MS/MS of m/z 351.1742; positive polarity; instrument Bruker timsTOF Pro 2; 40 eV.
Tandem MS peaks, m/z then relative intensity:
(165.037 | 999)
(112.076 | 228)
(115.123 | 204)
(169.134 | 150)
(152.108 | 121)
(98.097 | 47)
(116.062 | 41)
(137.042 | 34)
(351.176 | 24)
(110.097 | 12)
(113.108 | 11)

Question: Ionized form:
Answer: [M+H]+
Question: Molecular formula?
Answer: C18H26N2O3S
Question: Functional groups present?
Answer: amide, secondary amine, benzene ring, piperazine
Question: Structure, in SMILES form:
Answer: CC1CN(C(=O)CCS(=O)(=O)c2ccc3c(c2)CCC3)CC(C)N1
